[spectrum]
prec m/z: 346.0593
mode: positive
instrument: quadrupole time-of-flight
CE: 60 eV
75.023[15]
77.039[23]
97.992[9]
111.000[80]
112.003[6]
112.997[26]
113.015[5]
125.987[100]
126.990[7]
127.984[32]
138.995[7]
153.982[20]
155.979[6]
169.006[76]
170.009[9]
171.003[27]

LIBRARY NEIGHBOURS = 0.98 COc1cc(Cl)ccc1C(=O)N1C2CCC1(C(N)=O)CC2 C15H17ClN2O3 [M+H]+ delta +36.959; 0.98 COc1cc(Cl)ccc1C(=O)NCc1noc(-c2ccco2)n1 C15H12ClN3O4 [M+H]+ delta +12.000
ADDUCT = [M+H]+
FORMULA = C16H12ClN3O4
SMILES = COc1cc(Cl)ccc1C(=O)Nc1cccc(-c2noc(=O)[nH]2)c1
NAME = 4-chloro-2-methoxy-N-[3-(5-oxo-4,5-dihydro-1,2,4-oxadiazol-3-yl)phenyl]benzamide
